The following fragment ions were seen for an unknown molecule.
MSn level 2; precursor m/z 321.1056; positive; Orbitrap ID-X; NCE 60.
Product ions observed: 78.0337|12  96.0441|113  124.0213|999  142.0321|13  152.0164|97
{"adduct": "[M+H]+", "precursor_ion": "C19H17N2OS+", "formula": "C19H16N2OS", "groups": "amide, thioether, benzene ring, pyridine", "smiles": "O=C(CSc1ccccn1)N(c1ccccc1)c1ccccc1"}
